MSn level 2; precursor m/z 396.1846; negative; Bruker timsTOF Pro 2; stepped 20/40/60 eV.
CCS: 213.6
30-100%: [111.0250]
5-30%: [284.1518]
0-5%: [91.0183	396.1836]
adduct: [M-H]-
formula: C21H24FN5O2
fragments: 284.1518 C15H18N5O-; 111.0250 C6H4FO-; 91.0183 C6H3O-
smiles: Cc1nn(C)c(C)c1-c1cc(C(=O)N2CCCC2COc2ccc(F)cc2)[nH]n1
name: 5-{2-[(4-fluorophenoxy)methyl]pyrrolidine-1-carbonyl}-1',3',5'-trimethyl-1H,1'H-3,4'-bipyrazole
